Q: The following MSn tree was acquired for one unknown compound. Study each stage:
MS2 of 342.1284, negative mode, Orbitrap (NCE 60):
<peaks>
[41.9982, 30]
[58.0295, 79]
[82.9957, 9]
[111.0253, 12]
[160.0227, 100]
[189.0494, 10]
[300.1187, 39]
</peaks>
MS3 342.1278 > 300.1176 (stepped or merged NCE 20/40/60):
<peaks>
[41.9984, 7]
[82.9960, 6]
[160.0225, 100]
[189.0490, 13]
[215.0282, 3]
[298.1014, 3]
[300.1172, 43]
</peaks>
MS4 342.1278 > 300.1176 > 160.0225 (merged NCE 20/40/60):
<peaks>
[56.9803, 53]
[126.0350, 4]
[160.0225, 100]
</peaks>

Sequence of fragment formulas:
C18H20N3O2S- -(C2H2O)-> C16H18N3OS- -(C7H12N2O)-> C9H6NS-
1. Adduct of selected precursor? [M-H]-
2. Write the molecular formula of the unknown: C18H21N3O2S
3. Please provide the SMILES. CC(=O)N1CCC(C(=O)NCc2ccnc(-c3cccs3)c2)CC1
